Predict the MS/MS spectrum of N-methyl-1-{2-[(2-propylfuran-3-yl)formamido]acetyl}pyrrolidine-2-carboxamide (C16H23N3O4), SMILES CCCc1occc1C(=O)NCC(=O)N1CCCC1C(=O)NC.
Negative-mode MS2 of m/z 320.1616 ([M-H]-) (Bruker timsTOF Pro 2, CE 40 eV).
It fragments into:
192.0663 = 44 "C10H10NO3-", 166.0870 = 14 "C9H12NO2-", 164.0708 = 13 "C9H10NO2-",
153.0674 = 26 "C7H9N2O2-", 152.0714 = 41 "C8H10NO2-", 148.0761 = 15 "C9H10NO-",
137.0477 = 16 "C7H7NO2-", 127.0874 = 100 "C6H11N2O-", 125.0715 = 15 "C6H9N2O-",
110.0606 = 12 "C6H8NO-", 109.0659 = 34 "C7H9O-", 99.0562 = 18 "C4H7N2O-"
